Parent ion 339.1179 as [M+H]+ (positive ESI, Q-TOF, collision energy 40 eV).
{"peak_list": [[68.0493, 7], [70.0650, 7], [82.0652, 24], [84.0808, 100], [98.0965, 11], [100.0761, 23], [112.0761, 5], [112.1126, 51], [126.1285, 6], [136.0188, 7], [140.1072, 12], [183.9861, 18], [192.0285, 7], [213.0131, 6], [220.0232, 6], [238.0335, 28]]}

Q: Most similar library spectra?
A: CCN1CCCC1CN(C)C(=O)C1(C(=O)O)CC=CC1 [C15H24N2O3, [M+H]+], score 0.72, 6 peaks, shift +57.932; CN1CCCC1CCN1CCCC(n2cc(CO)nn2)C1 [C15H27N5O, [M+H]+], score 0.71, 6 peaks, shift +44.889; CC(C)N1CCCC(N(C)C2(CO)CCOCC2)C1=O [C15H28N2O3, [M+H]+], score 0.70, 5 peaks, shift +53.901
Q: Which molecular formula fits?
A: C16H19FN2O3S
Q: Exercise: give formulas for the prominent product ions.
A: 238.0335 C11H9FNO2S+, 112.1126 C7H14N+, 100.0761 C5H10NO+, 84.0808 C5H10N+, 82.0652 C5H8N+
Q: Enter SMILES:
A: N#Cc1cc(F)ccc1S(=O)(=O)N1CCC(OC2CCC2)CC1
